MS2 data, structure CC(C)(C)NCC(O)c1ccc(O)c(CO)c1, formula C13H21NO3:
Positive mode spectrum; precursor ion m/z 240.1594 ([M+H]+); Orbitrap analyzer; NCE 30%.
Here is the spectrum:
57.0698/6 = C4H9+
121.0649/2 = C8H9O+
148.0757/100 = C9H10NO+
166.0865/9 = C9H12NO2+
